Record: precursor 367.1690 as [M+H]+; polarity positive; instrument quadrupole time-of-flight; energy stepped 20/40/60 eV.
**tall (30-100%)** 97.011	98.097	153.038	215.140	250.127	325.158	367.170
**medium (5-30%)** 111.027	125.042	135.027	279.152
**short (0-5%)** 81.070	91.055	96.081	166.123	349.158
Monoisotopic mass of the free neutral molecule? 366.1613. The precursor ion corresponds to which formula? C18H27N2O4S+. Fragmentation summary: 325.158 C16H25N2O3S+; 250.127 C14H20NOS+; 98.097 C6H12N+. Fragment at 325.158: C16H25N2O3S+. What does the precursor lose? C2H2O (ketene) to 325.158. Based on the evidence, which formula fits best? C18H26N2O4S. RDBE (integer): 7. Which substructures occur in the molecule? carboxylic acid; amide; thiophene. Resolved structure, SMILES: CC(=O)N(CC(=O)O)C1CCCN(C(=O)CCCc2cccs2)CC1.
